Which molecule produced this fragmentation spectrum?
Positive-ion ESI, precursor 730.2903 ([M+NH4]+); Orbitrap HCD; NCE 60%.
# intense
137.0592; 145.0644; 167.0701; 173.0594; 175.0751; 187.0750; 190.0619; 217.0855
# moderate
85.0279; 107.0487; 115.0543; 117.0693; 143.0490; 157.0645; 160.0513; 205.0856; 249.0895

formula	C33H44O17
np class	Shikimates and Phenylpropanoids / Lignans / Furofuranoid lignans
smiles	O(c1ccc(C2OCC3C(c4cc(OC)c(OC5OC(CO)C(O)C(O)C5O)c(OC)c4)OCC23)cc1OC)C1OC(CO)C(O)C(O)C1O
name	(+)-Medioresinol Di-O-
reported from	Eleutherococcus senticosus
